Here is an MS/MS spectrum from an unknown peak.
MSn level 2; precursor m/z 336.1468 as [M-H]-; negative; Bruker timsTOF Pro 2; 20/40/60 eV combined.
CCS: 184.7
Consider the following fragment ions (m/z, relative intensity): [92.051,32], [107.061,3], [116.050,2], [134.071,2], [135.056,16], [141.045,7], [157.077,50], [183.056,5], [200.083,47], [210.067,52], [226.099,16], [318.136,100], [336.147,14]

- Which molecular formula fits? C18H19N5O2
- SMILES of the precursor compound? Cc1c(C(=O)NC2CC(O)C2n2cccn2)cnn1-c1ccccc1
